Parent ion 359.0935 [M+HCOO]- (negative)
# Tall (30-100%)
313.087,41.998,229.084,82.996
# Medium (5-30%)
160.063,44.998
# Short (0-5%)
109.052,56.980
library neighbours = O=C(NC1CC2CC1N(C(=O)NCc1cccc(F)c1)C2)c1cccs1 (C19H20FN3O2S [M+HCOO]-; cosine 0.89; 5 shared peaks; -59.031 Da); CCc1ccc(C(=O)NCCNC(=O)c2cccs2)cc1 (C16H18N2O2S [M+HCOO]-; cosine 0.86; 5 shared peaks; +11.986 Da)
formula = C14H14N6OS
diagnostic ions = 41.998 = cyanate
groups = amide, thiophene, pyrazole
smiles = n1cccn1-c1ccc(NCCNC(=O)c2cccs2)nn1
instrument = Orbitrap ID-X, MSn scans merged into one pseudo-MS2
collision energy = stepped or merged NCE 15/20/40/60
